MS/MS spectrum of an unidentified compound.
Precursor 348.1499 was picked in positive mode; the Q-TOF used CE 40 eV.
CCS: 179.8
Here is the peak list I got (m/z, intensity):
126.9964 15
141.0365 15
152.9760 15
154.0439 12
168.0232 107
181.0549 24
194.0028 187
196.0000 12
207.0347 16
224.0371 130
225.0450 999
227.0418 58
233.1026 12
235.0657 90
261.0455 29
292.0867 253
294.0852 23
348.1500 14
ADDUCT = [M+H]+
PRECURSOR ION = C16H22N5O2S+
FORMULA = C16H21N5O2S
SMILES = Cc1nc(SCCCC#N)c2c(=O)n(C)c(=O)n(CC(C)C)c2n1
